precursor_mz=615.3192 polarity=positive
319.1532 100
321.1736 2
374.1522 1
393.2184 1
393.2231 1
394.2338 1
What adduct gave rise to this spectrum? [2M+Na]+. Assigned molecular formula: C17H20N4O. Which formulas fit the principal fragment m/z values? 319.1532 C17H20N4NaO+. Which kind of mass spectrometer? Bruker timsTOF Pro 2. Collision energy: 20 eV. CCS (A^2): 259.1.
